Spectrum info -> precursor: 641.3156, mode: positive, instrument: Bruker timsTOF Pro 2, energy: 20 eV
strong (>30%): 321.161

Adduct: [2M+H]+. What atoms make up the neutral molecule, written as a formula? C17H21FN2O3. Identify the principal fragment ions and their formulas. 321.161 C17H22FN2O3+.
